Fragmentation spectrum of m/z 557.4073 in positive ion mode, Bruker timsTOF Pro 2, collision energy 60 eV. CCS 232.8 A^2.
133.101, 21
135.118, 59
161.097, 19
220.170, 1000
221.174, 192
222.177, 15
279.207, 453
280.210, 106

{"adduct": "[2M+H]+", "formula": "C16H26N2O2", "rdbe": "5", "name": "3-acetamido-N-propyladamantane-1-carboxamide", "smiles": "CCCNC(=O)C12CC3CC(CC(NC(C)=O)(C3)C1)C2"}
